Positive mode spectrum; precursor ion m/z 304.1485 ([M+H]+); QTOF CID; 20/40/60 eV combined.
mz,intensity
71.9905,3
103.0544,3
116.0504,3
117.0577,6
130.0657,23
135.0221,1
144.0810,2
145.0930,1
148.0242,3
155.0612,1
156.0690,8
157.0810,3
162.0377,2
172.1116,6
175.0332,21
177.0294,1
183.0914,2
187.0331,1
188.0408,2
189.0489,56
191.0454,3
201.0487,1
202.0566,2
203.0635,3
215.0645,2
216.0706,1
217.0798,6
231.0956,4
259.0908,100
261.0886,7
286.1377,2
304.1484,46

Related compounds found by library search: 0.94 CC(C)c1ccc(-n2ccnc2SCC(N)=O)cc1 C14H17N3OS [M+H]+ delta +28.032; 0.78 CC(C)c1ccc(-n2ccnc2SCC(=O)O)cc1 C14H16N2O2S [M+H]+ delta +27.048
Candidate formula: C16H21N3OS
Fragmentation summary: 259.0908 C14H15N2OS+; 231.0956 C13H15N2S+; 217.0798 C12H13N2S+; 189.0489 C10H9N2S+; 175.0332 C9H7N2S+; 103.0544 C8H7+; 71.9905 C2H2NS+
Which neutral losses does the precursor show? C2H7N (dimethylamine or ethylamine) to 259.0908
Resolved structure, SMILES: CCNC(=O)CSc1nccn1-c1ccc(C(C)C)cc1
